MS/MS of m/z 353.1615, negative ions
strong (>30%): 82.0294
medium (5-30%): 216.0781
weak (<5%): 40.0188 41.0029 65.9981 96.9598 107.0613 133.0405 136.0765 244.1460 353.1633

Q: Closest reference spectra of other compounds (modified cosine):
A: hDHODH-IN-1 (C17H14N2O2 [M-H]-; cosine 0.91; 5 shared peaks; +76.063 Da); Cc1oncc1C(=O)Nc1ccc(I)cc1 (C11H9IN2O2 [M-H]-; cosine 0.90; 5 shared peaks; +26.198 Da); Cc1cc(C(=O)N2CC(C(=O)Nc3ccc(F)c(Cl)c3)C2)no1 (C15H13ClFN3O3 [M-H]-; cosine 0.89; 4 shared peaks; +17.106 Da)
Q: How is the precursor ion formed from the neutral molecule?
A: [M-H]-
Q: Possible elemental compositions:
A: C19H22N4O3 (-1.2 ppm), C13H23N8O2P (+1.7 ppm), C14H22F4N4O2 (+2.5 ppm), C12H22N10OS (-3.1 ppm), C16H28F2O4S (+3.2 ppm); 27 CHNOPSFCl formulas within 5 ppm
Q: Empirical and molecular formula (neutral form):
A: C19H22N4O3
Q: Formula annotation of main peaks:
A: 244.1460 C14H18N3O-; 216.0781 C11H10N3O2-; 82.0294 C4H4NO-
Q: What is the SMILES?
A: Cc1oncc1C(=O)Nc1ccc(NC(=O)C2CC23CCNCC3)cc1
Q: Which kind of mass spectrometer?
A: Orbitrap ID-X
Q: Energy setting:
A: NCE 45
